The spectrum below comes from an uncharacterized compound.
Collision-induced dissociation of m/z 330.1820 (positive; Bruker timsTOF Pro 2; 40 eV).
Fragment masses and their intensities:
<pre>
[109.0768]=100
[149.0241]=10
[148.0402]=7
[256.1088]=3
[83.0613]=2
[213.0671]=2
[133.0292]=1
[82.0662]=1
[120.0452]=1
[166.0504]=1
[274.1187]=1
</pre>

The [M+H]+ assignment implies a neutral mass of 330.1820 - 1.0073 = 329.1747 Da.
A 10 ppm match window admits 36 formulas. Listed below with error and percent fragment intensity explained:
C11H23N9OS +0.3 ppm, 100%
C18H23N3O3 +2.4 ppm, 100%
C13H24ClN7O +5.0 ppm, 100%
Fragment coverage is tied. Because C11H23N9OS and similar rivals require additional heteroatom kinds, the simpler C18H23N3O3 is chosen (+2.4 ppm; RDBE 9).
Fragment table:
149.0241 C8H5O3+, loss of C10H19N3
148.0402 C8H6NO2+, loss of C10H18N2O
109.0768 C6H9N2+, loss of C12H15NO3
This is 3-{[1-(1-tert-butyl-3-methyl-1H-pyrazol-4-yl)ethyl]carbamoyl}benzoic acid (C18H23N3O3): CC(NC(=O)c1cccc(C(=O)O)c1)c1cn(C(C)(C)C)nc1C
